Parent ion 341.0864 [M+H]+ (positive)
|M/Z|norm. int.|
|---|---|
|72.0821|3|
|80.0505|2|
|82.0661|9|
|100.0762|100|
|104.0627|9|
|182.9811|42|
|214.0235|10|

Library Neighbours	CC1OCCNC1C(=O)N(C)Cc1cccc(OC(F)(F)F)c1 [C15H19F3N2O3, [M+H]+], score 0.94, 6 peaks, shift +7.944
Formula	C15H21BrN2O2
Fragments	214.0235 C9H13BrN+, 182.9811 C8H8Br+, 104.0627 C8H8+, 100.0762 C5H10NO+, 82.0661 C5H8N+, 72.0821 C4H10N+
Smiles	CC1OCCNC1C(=O)N(C)CCc1ccc(Br)cc1
Name	(2R,3S)-N-[2-(4-bromophenyl)ethyl]-N,2-dimethylmorpholine-3-carboxamide
Instrument	Bruker timsTOF Pro 2
Collision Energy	40 eV
Ccs	162.6
